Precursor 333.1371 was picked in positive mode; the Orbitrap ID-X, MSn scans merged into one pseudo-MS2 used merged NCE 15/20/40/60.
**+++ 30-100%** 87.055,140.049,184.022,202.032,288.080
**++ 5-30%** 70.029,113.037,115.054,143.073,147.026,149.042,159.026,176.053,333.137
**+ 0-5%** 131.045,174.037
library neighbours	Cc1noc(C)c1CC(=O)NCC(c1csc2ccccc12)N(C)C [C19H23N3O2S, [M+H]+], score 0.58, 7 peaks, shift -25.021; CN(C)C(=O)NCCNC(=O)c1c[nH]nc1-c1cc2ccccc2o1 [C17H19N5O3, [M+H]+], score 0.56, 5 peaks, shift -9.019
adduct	[M+H]+
candidate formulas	C11H20F4N4OS (+1.3 ppm), C16H20N4O2S (-2.6 ppm), C8H22ClFN8OS (-3.5 ppm), C12H22F2O8 (+4.7 ppm); 33 CHNOPSFCl formulas within 5 ppm
formula	C16H20N4O2S
neutral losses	C2H7N (dimethylamine or ethylamine) to 288.080
rdbe	9
groups	imide, tertiary amine, urea, benzene ring, thiophene
smiles	CN(C)C(CNC(=O)N1CCNC1=O)c1csc2ccccc12
